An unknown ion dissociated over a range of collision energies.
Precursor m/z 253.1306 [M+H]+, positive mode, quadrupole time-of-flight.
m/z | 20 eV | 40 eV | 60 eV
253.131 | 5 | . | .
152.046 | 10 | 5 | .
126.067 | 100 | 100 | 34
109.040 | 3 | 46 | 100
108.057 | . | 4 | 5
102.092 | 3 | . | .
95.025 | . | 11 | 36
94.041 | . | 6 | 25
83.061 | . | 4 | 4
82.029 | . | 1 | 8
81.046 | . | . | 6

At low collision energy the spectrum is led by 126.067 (C5H8N3O+); at high energy, 109.040 (C5H5N2O+) takes over.
fragments	126.067 C5H8N3O+, 109.040 C5H5N2O+, 95.025 C4H3N2O+, 94.041 C4H4N3+
formula	C11H16N4O3
smiles	c1cnc(OC)nc1NC(=O)NCC1CCCO1
